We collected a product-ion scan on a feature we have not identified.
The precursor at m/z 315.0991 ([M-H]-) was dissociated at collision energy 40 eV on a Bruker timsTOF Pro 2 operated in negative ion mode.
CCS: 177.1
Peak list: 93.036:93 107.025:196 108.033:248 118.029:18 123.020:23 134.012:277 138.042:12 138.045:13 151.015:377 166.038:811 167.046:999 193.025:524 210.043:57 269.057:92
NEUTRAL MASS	316.1059
PRECURSOR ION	C16H15N2O5-
FRAGMENTS	193.025 C8H5N2O4-, 167.046 C7H7N2O3-, 166.038 C7H6N2O3-, 151.015 C6H3N2O3-, 134.012 C6H2N2O2-
FORMULA	C16H16N2O5
RDBE	10
GROUPS	ester, amide, methoxy, benzene ring, pyridine
SMILES	C(=O)(Nc1cc(C(=O)OC)c[nH]c1=O)c1ccccc1OCC
